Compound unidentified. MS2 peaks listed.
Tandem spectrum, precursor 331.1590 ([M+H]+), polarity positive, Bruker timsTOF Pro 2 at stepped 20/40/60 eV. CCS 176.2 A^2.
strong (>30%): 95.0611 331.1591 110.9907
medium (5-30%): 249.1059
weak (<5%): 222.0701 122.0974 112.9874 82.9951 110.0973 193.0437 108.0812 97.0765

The [M+H]+ assignment implies a neutral mass of 331.1590 - 1.0073 = 330.1517 Da.
Formula: C17H22N4OS, +0.9 ppm, RDBE 9 (one of 45 candidates at 10 ppm).
What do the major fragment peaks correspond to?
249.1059 C13H17N2OS+, loss of C4H6N2
222.0701 C10H12N3OS+, loss of C7H11N
122.0974 C8H12N+, loss of C9H11N3OS
110.9907 C5H3OS+, loss of C12H20N4
95.0611 C5H7N2+, loss of C12H16N2OS
Fragment-to-structure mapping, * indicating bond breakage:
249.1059 *CN(C(=O)c1cccs1)C1CC12CCNCC2
222.0701 *N(Cc1nccn1C)C(=O)c1cccs1
110.9907 *C(=O)c1cccs1
95.0611 *Cc1nccn1C
Verdict: Cn1ccnc1CN(C(=O)c1cccs1)C1CC12CCNCC2 (formula C17H22N4OS).
